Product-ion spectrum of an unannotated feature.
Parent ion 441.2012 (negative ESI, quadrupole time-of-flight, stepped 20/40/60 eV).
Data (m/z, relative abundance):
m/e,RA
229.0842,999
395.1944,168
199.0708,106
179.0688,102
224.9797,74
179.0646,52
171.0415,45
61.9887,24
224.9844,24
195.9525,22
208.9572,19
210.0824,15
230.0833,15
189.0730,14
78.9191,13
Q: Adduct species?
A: [M+HCOO]-
Q: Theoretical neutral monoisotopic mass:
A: 396.2025
Q: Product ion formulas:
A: 395.1944 C21H26F3N2O2-; 229.0842 C12H12F3O-
Q: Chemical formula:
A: C21H27F3N2O2
Q: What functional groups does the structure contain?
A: urea; benzene ring; pyrrolidine; trifluoromethyl
Q: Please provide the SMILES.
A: O=C(NCC1(c2cccc(C(F)(F)F)c2)CCOCC1)N1CCC2(CCC2)C1
